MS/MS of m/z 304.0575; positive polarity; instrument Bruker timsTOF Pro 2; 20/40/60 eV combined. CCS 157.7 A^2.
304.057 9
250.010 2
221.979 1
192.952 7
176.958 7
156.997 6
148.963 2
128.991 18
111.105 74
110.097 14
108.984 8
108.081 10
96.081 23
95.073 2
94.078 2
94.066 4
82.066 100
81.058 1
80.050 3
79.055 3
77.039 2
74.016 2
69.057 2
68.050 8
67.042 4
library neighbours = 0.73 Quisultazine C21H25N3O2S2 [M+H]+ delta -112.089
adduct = [M+H-H2O]+
formula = C13H17ClFNO3S
smiles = CC(C)(O)CN(C1CC1)S(=O)(=O)c1cccc(Cl)c1F
